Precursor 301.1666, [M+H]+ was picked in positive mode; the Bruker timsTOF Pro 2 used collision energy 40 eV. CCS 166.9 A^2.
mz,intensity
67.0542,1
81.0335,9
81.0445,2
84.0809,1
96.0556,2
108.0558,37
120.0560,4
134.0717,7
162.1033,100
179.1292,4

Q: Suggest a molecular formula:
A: C16H20N4O2
Q: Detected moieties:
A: amide, pyrrolidine, furan
Q: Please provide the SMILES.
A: O=C(CCc1ccco1)NCC1CCCN1c1cccnn1
